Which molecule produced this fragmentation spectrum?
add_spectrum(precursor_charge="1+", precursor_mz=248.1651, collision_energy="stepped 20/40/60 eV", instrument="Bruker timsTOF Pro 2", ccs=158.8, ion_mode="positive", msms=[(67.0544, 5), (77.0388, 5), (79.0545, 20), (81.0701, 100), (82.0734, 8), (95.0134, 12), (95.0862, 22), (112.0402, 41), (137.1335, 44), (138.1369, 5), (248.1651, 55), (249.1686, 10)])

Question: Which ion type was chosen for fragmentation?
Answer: [M+H]+
Question: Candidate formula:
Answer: C15H21NO2
Question: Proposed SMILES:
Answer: CC1(C)C2CCC1(C)C(NC(=O)c1ccoc1)C2
